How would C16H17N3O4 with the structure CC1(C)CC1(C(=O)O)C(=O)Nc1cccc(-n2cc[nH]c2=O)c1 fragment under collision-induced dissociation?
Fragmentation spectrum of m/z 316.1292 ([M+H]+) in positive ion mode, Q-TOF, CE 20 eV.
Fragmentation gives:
176.0822 63 C9H10N3O+
202.0608 11 C10H8N3O2+
254.1320 3 C15H16N3O+
272.1396 100 C15H18N3O2+
298.1198 18 C16H16N3O3+
316.1289 19 C16H18N3O4+
Ion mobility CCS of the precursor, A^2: 174.9
